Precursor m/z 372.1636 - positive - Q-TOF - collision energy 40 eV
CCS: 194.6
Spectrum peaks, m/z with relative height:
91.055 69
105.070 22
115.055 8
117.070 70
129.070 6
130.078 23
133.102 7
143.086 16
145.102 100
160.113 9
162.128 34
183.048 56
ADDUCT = [M+H]+
FORMULA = C21H25NO3S
SMILES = c1cccc2c1CC(CC)N(C(=O)Cc1cccc(S(=O)(=O)CC)c1)C2
NAME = 2-[3-(ethanesulfonyl)phenyl]-1-(3-ethyl-1,2,3,4-tetrahydroisoquinolin-2-yl)ethan-1-one
